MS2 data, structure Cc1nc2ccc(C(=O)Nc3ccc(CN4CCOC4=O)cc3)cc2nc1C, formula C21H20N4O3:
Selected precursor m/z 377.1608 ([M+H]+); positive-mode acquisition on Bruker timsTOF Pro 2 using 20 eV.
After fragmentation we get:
100.0403|24; 185.0720|34; 290.1295|93; 377.1622|100
Collision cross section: 185.5
